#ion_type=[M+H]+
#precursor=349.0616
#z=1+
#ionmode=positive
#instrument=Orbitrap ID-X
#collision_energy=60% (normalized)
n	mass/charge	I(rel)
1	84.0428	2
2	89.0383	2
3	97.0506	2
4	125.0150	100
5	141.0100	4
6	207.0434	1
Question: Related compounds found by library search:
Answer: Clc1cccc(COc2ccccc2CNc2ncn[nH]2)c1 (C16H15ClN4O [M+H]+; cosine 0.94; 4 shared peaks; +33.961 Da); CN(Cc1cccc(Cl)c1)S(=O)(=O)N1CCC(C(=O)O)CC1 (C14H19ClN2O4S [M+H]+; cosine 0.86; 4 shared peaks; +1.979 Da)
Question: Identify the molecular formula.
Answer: C16H14Cl2N4O
Question: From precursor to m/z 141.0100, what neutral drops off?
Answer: C9H9ClN4
Question: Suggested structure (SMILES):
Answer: Clc1ccc(OCc2ccccc2Cl)c(CNc2ncn[nH]2)c1
